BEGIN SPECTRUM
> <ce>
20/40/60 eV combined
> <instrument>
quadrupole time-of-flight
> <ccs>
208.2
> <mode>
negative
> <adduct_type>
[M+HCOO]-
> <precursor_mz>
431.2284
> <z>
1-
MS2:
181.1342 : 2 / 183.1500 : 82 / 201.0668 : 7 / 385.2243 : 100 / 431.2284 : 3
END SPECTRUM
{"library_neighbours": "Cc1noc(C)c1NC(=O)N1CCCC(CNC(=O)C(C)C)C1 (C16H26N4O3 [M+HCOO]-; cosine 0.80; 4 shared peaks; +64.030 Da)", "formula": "C21H30N4O3", "fragments": "385.2243 C21H29N4O3-; 201.0668 C11H9N2O2-; 183.1500 C10H19N2O-", "smiles": "C(NC(=O)C(C)C)C1CCCN(C(=O)NC2CCN(c3ccccc3)C2=O)C1"}
